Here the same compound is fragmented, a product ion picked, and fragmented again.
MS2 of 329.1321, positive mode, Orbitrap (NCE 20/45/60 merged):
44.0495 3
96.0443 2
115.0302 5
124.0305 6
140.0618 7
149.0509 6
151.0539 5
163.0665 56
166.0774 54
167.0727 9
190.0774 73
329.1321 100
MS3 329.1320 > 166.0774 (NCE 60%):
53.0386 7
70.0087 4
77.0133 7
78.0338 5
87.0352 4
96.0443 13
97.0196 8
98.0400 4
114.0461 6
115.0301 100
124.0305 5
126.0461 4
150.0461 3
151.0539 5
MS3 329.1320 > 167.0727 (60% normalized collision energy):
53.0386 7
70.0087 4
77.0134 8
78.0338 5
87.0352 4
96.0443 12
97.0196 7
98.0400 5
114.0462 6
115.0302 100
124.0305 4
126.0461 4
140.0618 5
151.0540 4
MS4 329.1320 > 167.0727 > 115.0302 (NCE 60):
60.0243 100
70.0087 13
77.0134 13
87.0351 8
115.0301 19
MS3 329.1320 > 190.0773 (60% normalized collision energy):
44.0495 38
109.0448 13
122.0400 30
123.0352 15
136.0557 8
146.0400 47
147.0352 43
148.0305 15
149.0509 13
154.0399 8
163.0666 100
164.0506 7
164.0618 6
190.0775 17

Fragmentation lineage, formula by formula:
C16H15F2N6+ -(C8H6FN3)-> C8H9FN3+
C16H15F2N6+ -(C9H7FN2)-> C7H8FN4+
C16H15F2N6+ -(C6H6FN3)-> C10H9FN3+
Question: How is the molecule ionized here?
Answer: [M+H]+
Question: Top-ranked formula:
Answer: C16H14F2N6
Question: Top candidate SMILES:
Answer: Fc1cnc(N2CCN(c3ncnc4ccc(F)cc34)CC2)nc1
